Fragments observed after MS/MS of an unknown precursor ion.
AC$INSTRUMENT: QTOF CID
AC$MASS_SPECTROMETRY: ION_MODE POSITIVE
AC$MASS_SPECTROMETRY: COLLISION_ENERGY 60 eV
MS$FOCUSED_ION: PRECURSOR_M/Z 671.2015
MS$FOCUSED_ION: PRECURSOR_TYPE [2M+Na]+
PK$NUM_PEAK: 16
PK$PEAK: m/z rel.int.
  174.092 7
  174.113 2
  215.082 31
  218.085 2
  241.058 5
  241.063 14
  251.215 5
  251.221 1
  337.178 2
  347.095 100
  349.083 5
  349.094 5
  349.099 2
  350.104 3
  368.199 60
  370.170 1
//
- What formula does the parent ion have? C34H32N8NaO2S2+
- Which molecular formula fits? C17H16N4OS
- Total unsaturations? 12
- Please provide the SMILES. O=C(NCc1nccs1)c1cc(C2CC2)nn1-c1ccccc1
